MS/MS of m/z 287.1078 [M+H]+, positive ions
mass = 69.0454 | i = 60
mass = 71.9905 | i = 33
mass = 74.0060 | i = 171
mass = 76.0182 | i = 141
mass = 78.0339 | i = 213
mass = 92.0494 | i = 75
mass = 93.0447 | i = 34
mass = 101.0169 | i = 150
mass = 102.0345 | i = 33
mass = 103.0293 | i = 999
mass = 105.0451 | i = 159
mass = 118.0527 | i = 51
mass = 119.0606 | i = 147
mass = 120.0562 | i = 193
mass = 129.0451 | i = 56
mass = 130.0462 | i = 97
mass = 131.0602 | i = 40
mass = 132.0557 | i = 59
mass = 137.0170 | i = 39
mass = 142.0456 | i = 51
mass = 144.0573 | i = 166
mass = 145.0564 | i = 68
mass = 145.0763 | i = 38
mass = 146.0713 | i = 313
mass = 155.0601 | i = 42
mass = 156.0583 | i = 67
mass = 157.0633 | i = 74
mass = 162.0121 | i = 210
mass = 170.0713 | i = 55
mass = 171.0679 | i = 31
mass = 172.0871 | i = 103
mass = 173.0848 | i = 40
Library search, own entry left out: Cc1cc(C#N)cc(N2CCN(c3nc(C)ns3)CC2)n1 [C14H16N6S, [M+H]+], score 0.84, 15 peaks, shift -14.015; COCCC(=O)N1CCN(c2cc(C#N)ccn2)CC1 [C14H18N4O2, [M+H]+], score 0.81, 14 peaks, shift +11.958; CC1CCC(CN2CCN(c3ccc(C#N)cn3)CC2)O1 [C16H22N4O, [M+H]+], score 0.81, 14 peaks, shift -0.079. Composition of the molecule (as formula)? C13H14N6S. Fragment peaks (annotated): 146.0713 C8H8N3+, 103.0293 C6H3N2+, 78.0339 C5H4N+. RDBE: 10. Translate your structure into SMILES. Cc1nsc(N2CCN(c3ncccc3C#N)CC2)n1. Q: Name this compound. 2-[4-(3-methyl-1,2,4-thiadiazol-5-yl)piperazin-1-yl]pyridine-3-carbonitrile. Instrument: Bruker timsTOF Pro 2. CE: 60 eV. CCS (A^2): 162.0.
